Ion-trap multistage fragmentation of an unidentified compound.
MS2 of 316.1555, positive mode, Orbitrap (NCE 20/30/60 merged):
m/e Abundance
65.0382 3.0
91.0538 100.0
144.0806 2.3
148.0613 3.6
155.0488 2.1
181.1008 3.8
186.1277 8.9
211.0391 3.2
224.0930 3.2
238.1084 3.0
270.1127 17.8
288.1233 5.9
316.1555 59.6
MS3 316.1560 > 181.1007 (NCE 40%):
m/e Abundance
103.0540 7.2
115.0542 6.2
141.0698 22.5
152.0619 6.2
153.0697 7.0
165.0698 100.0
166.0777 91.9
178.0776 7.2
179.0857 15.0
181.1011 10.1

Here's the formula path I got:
C19H18N5+ -(C5H5N5)-> C14H13+
adduct: [M+H]+
formula: C19H17N5
smiles: C(c1ccccc1)N(Cc1ccccc1)c1ncc(C#N)c(N)n1
